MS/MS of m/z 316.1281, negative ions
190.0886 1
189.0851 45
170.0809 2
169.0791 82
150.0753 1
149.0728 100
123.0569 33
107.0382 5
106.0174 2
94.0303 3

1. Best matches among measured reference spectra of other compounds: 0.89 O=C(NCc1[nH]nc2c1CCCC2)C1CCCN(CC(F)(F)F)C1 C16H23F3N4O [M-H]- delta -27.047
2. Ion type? [M-H]-
3. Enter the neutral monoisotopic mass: 317.1351
4. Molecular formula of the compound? C14H18F3N3O2
5. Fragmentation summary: 123.0569 C6H7N2O-, 107.0382 C6H5NO-
6. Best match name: N-[(3-hydroxypyridin-2-yl)methyl]-1-(2,2,2-trifluoroethyl)piperidine-3-carboxamide
7. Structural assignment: O=C(NCc1ncccc1O)C1CCCN(CC(F)(F)F)C1
8. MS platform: Bruker timsTOF Pro 2
9. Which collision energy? 40 eV
10. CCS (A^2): 170.9
